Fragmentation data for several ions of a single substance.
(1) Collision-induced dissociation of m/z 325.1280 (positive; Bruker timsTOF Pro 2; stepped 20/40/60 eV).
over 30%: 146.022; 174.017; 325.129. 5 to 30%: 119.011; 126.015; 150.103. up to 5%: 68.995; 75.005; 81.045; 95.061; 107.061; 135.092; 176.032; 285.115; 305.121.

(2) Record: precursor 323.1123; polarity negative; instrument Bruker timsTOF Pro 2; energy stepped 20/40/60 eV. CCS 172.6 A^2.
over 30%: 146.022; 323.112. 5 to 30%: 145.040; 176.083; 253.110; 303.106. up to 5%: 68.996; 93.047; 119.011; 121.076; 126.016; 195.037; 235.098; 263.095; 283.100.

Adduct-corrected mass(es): 324.1207 from 325.1280 as [M+H]+, 324.1196 from 323.1123 as [M-H]-.
Which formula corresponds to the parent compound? C15H15F3N4O
Write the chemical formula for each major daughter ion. from the [M-H]- precursor, 303.106 C15H13F2N4O-; 253.110 C14H13N4O-; 176.083 C9H10N3O-; 146.022 C6H3F3N-; 145.040 C8H5N2O-
Annotated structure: O=C(c1cnccc1C(F)(F)F)N1CCC(c2ccn[nH]2)CC1
